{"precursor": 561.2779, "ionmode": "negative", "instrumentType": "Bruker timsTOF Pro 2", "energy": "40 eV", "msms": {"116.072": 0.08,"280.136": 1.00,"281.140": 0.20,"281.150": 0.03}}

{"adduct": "[2M-H]-", "formula": "C15H20FNO3", "smiles": "CCC(C(=O)NC(C)C(C)C(=O)O)c1ccc(F)cc1"}
